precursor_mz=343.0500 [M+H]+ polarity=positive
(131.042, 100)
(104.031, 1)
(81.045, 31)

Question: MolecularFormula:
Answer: C13H12F2N4OS2
Question: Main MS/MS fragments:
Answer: 131.042 C5H5F2N2+, 81.045 C4H5N2+
Question: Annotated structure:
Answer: CCn1c(SCc2nccn2C(F)F)nc2ccsc2c1=O
Question: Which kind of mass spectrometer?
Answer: Bruker timsTOF Pro 2
Question: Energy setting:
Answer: 40 eV
Question: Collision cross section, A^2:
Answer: 168.5
